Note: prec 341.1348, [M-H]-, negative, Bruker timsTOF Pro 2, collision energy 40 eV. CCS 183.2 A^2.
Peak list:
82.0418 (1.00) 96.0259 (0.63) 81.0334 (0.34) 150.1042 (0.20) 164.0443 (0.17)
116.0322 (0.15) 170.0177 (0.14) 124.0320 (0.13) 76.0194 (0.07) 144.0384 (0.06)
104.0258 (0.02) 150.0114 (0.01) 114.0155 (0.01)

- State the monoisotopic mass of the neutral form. 342.1416
- Calculated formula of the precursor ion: C14H16F3N6O-
- Note: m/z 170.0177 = C6H2F2N3O-
- What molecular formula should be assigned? C14H17F3N6O
- double_bond_equivalents: 8
- Which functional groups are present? urea; pyrazole; trifluoromethyl
- Suggested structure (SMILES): CC(C1CC1)n1nccc1NC(=O)Nc1ccn(CC(F)(F)F)n1
